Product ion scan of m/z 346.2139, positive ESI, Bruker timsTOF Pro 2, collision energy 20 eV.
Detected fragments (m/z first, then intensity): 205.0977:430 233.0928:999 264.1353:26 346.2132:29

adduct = [M+H]+
neutral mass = 345.2052
precursor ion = C19H28N3O3+
fragments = 233.0928 C12H13N2O3+, 205.0977 C11H13N2O2+
formula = C19H27N3O3
rdbe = 8
groups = amide, pyridine, piperidine
smiles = CNC(=O)C1CCCCN1C(=O)c1ccnc(OC2CCCCC2)c1
name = 1-[2-(cyclohexyloxy)pyridine-4-carbonyl]-N-methylpiperidine-2-carboxamide
